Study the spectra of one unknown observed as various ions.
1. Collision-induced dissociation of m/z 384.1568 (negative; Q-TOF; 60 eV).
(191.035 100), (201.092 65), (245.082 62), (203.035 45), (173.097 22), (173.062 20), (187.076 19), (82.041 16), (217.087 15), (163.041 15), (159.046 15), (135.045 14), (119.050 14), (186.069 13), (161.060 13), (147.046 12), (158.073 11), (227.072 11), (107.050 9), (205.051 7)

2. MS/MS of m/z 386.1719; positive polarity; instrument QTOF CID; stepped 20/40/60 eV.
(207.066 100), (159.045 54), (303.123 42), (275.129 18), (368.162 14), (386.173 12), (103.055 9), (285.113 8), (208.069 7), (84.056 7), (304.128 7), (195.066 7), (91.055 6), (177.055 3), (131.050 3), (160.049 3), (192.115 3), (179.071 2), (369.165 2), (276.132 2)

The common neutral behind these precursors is 385.1641 from 384.1568 as [M-H]-; 385.1646 from 386.1719 as [M+H]+.
Formula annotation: C20H23N3O5. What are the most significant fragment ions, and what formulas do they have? from the [M-H]- precursor, 245.082 C14H13O4-, 201.092 C13H13O2-, 191.035 C10H7O4-, 173.097 C12H13O-, 173.062 C11H9O2-. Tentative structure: CC(=CCc1c(O)c2c(c(C)c1OC)COC2=O)CCC(=O)Nc1cn[nH]c1.
